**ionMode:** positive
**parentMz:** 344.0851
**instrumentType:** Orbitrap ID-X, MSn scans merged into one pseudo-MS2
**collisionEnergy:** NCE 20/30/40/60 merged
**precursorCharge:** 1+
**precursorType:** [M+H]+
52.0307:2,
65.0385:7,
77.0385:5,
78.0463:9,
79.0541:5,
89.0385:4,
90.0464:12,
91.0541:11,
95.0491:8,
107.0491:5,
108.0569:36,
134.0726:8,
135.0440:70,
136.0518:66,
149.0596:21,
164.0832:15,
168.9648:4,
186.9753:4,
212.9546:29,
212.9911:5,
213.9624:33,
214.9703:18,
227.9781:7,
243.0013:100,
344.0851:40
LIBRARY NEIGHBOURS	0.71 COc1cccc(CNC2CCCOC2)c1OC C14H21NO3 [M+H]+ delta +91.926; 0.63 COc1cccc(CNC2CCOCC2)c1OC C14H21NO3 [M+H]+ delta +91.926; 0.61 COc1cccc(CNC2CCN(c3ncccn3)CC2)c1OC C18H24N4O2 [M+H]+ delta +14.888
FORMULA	C15H22BrNO3
FRAGMENTS	243.0013 C10H12BrO2+, 214.9703 C8H8BrO2+, 213.9624 C8H7BrO2+, 212.9546 C8H6BrO2+, 149.0596 C9H9O2+
GROUPS	methoxy, secondary amine, benzene ring, aryl bromide
SMILES	CCOc1c(CNCC2CCCO2)cc(Br)cc1OC
